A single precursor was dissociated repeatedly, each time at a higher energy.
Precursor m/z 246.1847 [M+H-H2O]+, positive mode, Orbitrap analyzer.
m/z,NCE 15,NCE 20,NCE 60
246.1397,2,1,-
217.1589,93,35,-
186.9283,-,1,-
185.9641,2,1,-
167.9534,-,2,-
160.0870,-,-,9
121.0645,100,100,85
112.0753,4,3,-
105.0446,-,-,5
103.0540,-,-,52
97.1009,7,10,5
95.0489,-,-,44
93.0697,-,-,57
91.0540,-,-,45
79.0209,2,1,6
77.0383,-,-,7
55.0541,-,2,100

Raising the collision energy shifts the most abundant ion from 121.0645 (C8H9O+) to 55.0541 (C4H7+).
What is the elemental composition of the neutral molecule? C16H25NO2
Compound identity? Emixustat
Resolved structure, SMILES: NCCC(O)c1cccc(OCC2CCCCC2)c1
